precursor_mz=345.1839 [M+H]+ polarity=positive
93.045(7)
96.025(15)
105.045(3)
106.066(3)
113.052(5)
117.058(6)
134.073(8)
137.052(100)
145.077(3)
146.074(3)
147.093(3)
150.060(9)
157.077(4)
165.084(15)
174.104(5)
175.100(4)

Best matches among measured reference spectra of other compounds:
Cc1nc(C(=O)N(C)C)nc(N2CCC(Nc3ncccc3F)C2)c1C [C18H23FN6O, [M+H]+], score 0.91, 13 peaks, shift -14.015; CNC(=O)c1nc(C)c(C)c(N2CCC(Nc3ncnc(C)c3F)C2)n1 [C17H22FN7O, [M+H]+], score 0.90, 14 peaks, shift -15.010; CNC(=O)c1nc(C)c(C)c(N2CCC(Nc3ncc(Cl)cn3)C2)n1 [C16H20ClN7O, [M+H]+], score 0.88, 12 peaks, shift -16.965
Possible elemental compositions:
C15H30ClFO5 (+0.1 ppm), C17H21FN6O (+1.6 ppm), C10H26FN6O4P (+8.4 ppm); 51 CHNOPSFCl formulas within 10 ppm
Based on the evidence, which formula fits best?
C17H21FN6O
Write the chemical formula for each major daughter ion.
165.084 C9H10FN2+, 150.060 C8H7FN2+, 137.052 C7H6FN2+, 113.052 C5H6FN2+, 96.025 C5H3FN+
Rings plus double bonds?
10
What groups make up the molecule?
amide, pyridine, pyrrolidine, pyrimidine, aryl fluoride
Write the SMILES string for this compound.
C(=O)(NC)c1nc(C)c(C)c(N2CCC(Nc3ncccc3F)C2)n1
Instrument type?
Bruker timsTOF Pro 2
Collision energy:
60 eV
Collision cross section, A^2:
185.0
